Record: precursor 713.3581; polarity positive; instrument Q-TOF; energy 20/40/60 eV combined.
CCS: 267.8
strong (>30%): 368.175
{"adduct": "[2M+Na]+", "formula": "C19H24FN3O2"}
